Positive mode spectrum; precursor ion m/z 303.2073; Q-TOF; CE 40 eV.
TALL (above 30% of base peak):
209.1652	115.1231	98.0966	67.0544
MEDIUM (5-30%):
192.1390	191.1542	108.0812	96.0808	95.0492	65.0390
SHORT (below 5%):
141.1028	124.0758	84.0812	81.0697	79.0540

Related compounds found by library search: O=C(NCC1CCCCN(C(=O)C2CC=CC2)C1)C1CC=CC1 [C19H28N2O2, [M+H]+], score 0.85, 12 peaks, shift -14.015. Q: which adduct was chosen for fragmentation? [M+H]+. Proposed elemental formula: C18H26N2O2. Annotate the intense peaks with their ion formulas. 209.1652 C12H21N2O+, 192.1390 C12H18NO+, 115.1231 C6H15N2+, 98.0966 C6H12N+, 96.0808 C6H10N+, 95.0492 C6H7O+, 67.0544 C5H7+, 65.0390 C5H5+. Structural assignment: O=C(NCC1CCCN(C(=O)C2CC=CC2)C1)C1CC=CC1.
